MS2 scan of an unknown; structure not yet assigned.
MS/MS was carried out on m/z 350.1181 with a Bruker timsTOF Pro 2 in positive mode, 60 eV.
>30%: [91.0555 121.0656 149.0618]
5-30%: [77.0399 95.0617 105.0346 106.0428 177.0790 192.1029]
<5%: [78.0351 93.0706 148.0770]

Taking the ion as [M+H]+, the neutral mass is 350.1181 - 1.0073 = 349.1108 Da.
Elemental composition C16H19N3O4S (+3.4 ppm, RDBE 9), picked from 86 formulas within 10 ppm.
Here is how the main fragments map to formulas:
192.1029 C11H14NO2+, loss of C5H6N2O2S
177.0790 C10H11NO2+, loss of C6H9N2O2S
121.0656 C8H9O+, loss of C8H11N3O3S
105.0346 C7H5O+, loss of C9H15N3O3S; benzoyl
95.0617 C5H7N2+, loss of C11H13NO4S
93.0706 C7H9+, loss of C9H11N3O4S
91.0555 C7H7+, loss of C9H13N3O4S
78.0351 C5H4N+, loss of C11H16N2O4S
77.0399 C6H5+, loss of C10H15N3O4S; phenyl
Structural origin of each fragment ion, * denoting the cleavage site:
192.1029 *CCNC(=O)c1ccc(C)c(OC)c1
177.0790 *CNC(=O)c1ccc(C)c(OC)c1
121.0656 *c1ccc(C)c(OC)c1
95.0617 *Nc1ccccn1
Match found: C16H19N3O4S / COc1cc(C(=O)NCCS(=O)(=O)Nc2ccccn2)ccc1C
